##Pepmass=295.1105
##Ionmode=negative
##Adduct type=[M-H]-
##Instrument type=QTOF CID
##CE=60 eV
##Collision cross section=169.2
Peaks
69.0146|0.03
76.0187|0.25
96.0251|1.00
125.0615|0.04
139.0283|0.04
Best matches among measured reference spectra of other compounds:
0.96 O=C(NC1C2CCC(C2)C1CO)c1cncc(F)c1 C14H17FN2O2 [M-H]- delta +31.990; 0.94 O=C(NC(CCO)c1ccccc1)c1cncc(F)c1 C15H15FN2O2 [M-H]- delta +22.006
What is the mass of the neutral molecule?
296.1172
Formula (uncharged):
C14H17FN2O4
What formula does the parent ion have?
C14H16FN2O4-
Exercise: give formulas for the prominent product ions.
96.0251 C5H3FN-, 76.0187 C5H2N-
Write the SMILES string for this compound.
O=C(NCC(C(=O)O)C1CCOCC1)c1cncc(F)c1
